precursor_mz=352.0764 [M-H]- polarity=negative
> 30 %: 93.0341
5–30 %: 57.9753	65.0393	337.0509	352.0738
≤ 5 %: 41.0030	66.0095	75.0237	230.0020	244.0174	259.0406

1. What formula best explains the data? C18H15N3O3S
2. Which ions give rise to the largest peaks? 93.0341 C6H5O-, 65.0393 C5H5-
3. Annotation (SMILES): COc1ccc(O)c(-c2csc3nc(COc4ccccc4)nn23)c1
4. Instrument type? Orbitrap ID-X, MSn scans merged into one pseudo-MS2
5. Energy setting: stepped or merged NCE 20/30/40/60
